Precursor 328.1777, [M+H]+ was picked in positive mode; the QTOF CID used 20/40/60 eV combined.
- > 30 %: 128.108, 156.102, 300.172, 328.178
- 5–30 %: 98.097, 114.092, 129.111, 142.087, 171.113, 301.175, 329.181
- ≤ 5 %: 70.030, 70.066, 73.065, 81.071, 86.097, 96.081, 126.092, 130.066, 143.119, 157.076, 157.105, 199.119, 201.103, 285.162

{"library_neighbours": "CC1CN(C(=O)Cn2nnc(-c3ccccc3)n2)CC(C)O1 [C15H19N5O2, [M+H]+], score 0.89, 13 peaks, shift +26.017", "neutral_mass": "327.1695", "candidate_formulas": "C9H23ClFN9O (+1.9 ppm), C17H21N5O2 (+2.7 ppm), C14H25N5O2S (-7.6 ppm); 30 CHNOPSFCl formulas within 10 ppm", "formula": "C17H21N5O2", "precursor_ion": "C17H22N5O2+", "fragments": "156.102 C8H14NO2+, 142.087 C7H12NO2+, 128.108 C7H14NO+, 126.092 C7H12NO+, 114.092 C6H12NO+, 98.097 C6H12N+, 86.097 C5H12N+", "smiles": "CC1(C)CN(C(=O)Cn2nnnc2C=Cc2ccccc2)CCO1"}
